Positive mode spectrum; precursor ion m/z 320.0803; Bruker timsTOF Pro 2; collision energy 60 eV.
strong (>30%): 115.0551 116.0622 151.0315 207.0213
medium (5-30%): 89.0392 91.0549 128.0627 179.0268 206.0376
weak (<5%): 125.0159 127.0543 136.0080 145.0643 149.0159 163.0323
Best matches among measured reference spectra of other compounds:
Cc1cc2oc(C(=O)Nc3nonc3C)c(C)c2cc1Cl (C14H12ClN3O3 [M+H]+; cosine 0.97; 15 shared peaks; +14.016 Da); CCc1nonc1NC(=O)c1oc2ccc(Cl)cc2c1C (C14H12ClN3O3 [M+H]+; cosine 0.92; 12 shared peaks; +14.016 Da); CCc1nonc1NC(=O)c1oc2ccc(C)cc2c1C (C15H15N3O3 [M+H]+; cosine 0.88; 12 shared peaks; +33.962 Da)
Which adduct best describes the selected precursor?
[M+H]+
Composition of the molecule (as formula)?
C15H14ClN3O3
Proposed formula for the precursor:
C15H15ClN3O3+
Annotated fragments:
207.0213 C11H8ClO2+, 151.0315 C9H8Cl+, 128.0627 C10H8+, 116.0622 C9H8+, 115.0551 C9H7+
Which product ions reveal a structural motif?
125.0159 = chlorobenzyl
Report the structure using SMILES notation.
c1(C(=O)Nc2nonc2CC)oc2cc(C)c(Cl)cc2c1C
